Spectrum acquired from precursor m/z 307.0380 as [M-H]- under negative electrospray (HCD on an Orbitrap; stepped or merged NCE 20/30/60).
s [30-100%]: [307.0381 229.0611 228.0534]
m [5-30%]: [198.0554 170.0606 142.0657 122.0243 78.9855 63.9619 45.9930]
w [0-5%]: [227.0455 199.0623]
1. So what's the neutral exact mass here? 308.0467
2. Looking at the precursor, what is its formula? C13H11N2O5S-
3. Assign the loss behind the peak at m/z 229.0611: CH2O2S
4. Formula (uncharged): C13H12N2O5S
5. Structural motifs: aniline nitrogen; nitro; sulfonamide; benzene ring
6. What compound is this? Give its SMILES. c1cc([N+](=O)[O-])cc(Oc2ccccc2)c1NS(C)(=O)=O
7. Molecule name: nimesulide
